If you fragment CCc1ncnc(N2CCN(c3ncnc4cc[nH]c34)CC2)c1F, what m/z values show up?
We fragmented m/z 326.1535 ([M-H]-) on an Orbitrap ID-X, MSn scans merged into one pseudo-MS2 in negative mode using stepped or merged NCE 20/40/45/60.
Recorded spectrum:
41.014 / 5; 57.002 / 3; 58.010 / 7; 65.014 / 4; 67.030 / 2; 68.025 / 2; 91.030 / 17; 105.033 / 8; 116.025 / 4; 120.057 / 3; 124.032 / 4; 125.039 / 31; 133.052 / 3; 140.063 / 100; 159.068 / 34; 185.083 / 19; 326.154 / 34
